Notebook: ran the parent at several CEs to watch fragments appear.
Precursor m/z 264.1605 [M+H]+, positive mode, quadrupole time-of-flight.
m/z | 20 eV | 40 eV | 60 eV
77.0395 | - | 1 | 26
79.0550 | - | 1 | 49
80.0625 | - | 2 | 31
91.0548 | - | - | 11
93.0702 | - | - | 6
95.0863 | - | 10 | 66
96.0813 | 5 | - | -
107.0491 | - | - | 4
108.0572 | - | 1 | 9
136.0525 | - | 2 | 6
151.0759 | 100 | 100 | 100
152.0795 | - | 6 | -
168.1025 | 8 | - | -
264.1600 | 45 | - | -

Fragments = 151.0759 C9H11O2+; 95.0863 C7H11+; 91.0548 C7H7+; 80.0625 C6H8+; 79.0550 C6H7+; 77.0395 C6H5+
Formula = C15H21NO3
Smiles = C=CC1OCCC1NC(=O)c1cc(CC)c(CC)o1
Name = rac-N-[(2R,3S)-2-ethenyloxolan-3-yl]-4,5-diethylfuran-2-carboxamide
